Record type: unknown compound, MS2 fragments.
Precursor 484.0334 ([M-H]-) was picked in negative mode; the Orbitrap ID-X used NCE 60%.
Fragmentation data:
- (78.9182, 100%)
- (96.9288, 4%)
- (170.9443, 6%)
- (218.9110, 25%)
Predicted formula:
C22H20BrN3O3S
Canonical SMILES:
c1(C(C)=NNS(=O)(=O)c2ccc(Br)cc2)ccc(NC(=O)c2ccccc2C)cc1
